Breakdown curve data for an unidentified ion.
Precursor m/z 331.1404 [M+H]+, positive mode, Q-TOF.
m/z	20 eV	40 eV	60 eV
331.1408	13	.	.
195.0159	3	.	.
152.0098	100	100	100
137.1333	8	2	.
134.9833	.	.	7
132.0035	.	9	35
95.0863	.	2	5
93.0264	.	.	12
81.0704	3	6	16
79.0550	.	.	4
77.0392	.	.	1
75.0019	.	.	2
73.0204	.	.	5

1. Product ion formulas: 152.0098 C3H4F2N3S+; 81.0704 C6H9+
2. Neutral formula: C14H20F2N4OS
3. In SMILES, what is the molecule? CC1(C)C2CCC1(C)C(NC(=O)Nc1nnc(C(F)F)s1)C2
4. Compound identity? 1-[5-(difluoromethyl)-1,3,4-thiadiazol-2-yl]-3-{1,7,7-trimethylbicyclo[2.2.1]heptan-2-yl}urea
